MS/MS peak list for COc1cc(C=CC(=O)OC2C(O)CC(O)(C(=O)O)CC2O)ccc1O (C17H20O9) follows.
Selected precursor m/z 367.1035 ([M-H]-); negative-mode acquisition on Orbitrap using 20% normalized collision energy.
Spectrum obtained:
155.0350 [3.9]
173.0454 [100.0]
193.0503 [17.3]
367.1013 [5.0]
